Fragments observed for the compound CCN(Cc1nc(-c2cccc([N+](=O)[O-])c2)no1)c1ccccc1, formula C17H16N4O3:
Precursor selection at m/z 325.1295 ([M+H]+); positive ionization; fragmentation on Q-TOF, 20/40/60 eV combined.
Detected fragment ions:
peakList <- data.frame(mz = c(77.0386, 79.0543, 106.0653, 134.0970),
  intensity = c(6, 4, 38, 100))
CCS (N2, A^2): 179.8
